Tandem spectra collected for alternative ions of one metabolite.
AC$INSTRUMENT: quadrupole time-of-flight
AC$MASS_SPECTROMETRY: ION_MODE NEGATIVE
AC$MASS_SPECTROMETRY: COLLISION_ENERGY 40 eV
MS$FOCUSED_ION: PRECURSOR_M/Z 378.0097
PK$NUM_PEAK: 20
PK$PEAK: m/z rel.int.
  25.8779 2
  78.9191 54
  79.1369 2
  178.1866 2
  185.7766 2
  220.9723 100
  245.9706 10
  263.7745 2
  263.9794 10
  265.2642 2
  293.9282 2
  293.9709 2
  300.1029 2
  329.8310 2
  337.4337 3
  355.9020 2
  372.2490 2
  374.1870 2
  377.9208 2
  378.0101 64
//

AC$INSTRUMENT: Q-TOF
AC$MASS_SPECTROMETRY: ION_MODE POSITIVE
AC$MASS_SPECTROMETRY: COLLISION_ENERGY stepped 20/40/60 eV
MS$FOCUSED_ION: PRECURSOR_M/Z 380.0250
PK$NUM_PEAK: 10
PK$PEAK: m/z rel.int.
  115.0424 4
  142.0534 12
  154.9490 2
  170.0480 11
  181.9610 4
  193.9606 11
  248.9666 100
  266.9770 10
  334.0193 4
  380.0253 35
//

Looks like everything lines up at 379.0170 from 378.0097 as [M-H]-; 379.0177 from 380.0250 as [M+H]+ neutral.
Formula	C15H14BrN3O4
Fragments	from the [M-H]- precursor, 263.9794 C10H7BrN3O-, 220.9723 C9H6BrN2-, 78.9191 Br-
Name	4-[1-(4-bromophenyl)-1H-imidazole-4-carbonyl]morpholine-2-carboxylic acid
Smiles	c1cc(Br)ccc1-n1cnc(C(=O)N2CCOC(C(=O)O)C2)c1
